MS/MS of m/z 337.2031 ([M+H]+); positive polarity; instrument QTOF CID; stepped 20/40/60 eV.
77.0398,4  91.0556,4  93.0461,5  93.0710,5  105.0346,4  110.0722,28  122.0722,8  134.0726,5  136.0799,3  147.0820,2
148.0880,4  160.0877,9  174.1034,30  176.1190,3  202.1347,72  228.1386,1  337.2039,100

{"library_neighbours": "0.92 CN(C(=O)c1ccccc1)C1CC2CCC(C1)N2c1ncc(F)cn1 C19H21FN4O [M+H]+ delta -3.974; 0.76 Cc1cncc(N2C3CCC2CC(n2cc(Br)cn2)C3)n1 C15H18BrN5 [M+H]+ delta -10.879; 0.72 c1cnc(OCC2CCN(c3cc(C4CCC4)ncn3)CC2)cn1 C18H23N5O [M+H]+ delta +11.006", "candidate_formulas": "C20H24N4O (+2.4 ppm), C10H22F2N10O (+3.6 ppm), C16H30ClFN2O2 (-6.4 ppm), C18H34Cl2O (-8.5 ppm), C14H29ClN4O3 (+8.9 ppm); 25 CHNOPSFCl formulas within 10 ppm", "formula": "C20H24N4O", "fragments": "202.1347 C12H16N3+; 174.1034 C10H12N3+; 160.0877 C9H10N3+; 122.0722 C6H8N3+; 110.0722 C5H8N3+", "diagnostic_ions": "105.0346 = benzoyl; 77.0398 = phenyl", "rdbe": "11", "smiles": "Cc1ccnc(N2C3CCC2CC(N(C)C(=O)c2ccccc2)C3)n1", "name": "N-methyl-N-[8-(4-methylpyrimidin-2-yl)-8-azabicyclo[3.2.1]octan-3-yl]benzamide"}
